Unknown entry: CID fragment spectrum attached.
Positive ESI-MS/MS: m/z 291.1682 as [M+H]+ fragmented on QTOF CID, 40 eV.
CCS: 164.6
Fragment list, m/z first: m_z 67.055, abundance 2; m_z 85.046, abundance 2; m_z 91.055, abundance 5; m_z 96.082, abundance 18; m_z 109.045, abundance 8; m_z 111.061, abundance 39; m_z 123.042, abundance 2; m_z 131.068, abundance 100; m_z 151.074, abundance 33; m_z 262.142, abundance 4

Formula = C14H21F3N2O
Smiles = NC1CC12CC(NC(=O)C1(C(F)(F)F)CCCCC1)C2
